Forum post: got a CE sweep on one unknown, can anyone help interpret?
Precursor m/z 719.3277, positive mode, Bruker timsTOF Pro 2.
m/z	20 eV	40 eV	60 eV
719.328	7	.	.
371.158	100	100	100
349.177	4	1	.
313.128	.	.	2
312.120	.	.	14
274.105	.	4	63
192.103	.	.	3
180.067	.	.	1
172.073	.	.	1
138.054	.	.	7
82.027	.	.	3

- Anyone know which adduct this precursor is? [2M+Na]+
- Which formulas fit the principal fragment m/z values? 371.158 C18H24N2NaO5+, 274.105 C13H17NNaO4+
- MolecularFormula: C18H24N2O5
- Propose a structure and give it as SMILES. CCOc1ccccc1C(CC(=O)N1CCCC1C(=O)O)NC(C)=O
